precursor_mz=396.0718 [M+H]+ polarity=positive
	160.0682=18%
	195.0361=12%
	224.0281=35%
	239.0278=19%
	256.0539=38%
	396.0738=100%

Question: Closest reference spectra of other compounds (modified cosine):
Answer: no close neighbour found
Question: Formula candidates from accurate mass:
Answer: C18H13ClF3N3O2 (-0.8 ppm), C13H11ClFN9O3 (-3.1 ppm), C11H10ClF4N9O (+3.1 ppm), C13H16ClF2N5O3S (+3.7 ppm), C14H15ClN7O3P (-4.4 ppm); 96 CHNOPSFCl formulas within 5 ppm
Question: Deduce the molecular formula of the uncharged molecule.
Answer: C18H13ClF3N3O2
Question: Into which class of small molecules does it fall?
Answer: Diazines / Pyrimidines and pyrimidine derivatives
Question: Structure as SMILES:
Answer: COC(=O)C1=C(C)NC(c2ncc(F)cc2F)=NC1c1ccc(F)cc1Cl
Question: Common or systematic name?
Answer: Bay 41-4109 racemate
Question: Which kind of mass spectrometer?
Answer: Orbitrap ID-X
Question: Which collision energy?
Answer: 20% (normalized)
